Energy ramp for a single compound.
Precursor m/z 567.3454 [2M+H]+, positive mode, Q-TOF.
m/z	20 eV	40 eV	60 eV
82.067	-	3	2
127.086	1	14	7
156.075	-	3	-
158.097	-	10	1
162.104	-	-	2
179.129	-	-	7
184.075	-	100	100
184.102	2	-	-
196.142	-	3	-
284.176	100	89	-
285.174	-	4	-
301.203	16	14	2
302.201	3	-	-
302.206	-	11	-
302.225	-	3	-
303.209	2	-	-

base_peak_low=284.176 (C17H22N3O+); base_peak_high=184.075 (C12H10NO+)
Q: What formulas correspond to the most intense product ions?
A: 284.176 C17H22N3O+; 184.075 C12H10NO+; 158.097 C11H12N+; 127.086 C6H11N2O+
Q: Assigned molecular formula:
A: C17H21N3O
Q: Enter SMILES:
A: Cn1c(C(=O)N2CCC(CN)C2)ccc1-c1ccccc1
